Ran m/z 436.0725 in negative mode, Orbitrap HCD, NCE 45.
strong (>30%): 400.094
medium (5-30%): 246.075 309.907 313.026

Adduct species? [M+Cl]-. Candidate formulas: C21H20ClNO5 (+0.2 ppm), C14H17ClF5N5O (-2.7 ppm), C16H20ClF4NO4 (+3.5 ppm), C12H25Cl2F3N3O2P (+4.4 ppm); 91 CHNOPSFCl formulas within 5 ppm. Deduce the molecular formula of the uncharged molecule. C21H20ClNO5. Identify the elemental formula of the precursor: C21H20Cl2NO5-. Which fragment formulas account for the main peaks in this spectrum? 400.094 C21H19ClNO5-, 313.026 C17H10ClO4-.
